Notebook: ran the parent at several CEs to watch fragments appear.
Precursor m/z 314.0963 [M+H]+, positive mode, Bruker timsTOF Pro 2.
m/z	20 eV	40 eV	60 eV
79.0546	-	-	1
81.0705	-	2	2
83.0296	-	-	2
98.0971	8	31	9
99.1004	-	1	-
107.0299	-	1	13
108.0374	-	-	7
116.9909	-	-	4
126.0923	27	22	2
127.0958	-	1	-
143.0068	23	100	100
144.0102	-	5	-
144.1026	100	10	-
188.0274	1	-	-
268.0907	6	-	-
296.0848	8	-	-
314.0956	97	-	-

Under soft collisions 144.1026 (C7H14NO2+) leads; under hard collisions 143.0068 (C7H5ClF+) leads.
Question: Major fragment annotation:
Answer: 144.1026 C7H14NO2+, 143.0068 C7H5ClF+, 126.0923 C7H12NO+, 107.0299 C7H4F+, 98.0971 C6H12N+
Question: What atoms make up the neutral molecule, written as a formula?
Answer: C15H17ClFNO3
Question: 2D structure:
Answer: CC1CCC(C(=O)O)CN1C(=O)Cc1c(F)cccc1Cl
